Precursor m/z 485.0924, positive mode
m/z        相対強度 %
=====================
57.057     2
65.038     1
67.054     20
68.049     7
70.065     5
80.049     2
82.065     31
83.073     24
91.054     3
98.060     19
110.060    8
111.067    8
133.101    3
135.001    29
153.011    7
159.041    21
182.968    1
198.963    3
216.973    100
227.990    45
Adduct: [M+H]+
State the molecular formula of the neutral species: C20H19F3N4O3S2
PRECURSOR_FORMULA: C20H20F3N4O3S2+
Any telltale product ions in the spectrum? 91.054 = benzyl/tropylium
What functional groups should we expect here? amide, sulfonamide, benzene ring, piperidine, trifluoromethyl
Elucidated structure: O=C(NCc1cccc(C(F)(F)F)c1)C1CCN(S(=O)(=O)c2cccc3nsnc23)CC1
Instrument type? Orbitrap ID-X
Which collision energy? NCE 60%
